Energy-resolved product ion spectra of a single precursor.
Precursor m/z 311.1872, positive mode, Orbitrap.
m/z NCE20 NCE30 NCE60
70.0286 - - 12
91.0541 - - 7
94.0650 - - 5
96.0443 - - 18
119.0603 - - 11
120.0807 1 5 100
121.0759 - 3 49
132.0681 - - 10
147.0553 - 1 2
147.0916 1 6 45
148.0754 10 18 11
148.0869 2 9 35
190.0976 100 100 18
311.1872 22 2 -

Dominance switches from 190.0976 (C10H12N3O+) to 120.0807 (C8H10N+) across the collision energy range.
{"adduct": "[M+H]+", "fragments": "190.0976 C10H12N3O+; 148.0869 C8H10N3+; 148.0754 C9H10NO+; 147.0916 C9H11N2+; 121.0759 C7H9N2+; 120.0807 C8H10N+; 119.0603 C7H7N2+; 96.0443 C5H6NO+", "formula": "C18H22N4O", "smiles": "c1ccnc(N2CCN(C(=O)N(C)c3ccc(C)cc3)CC2)c1", "name": "N-methyl-N-(4-methylphenyl)-4-(pyridin-2-yl)piperazine-1-carboxamide"}
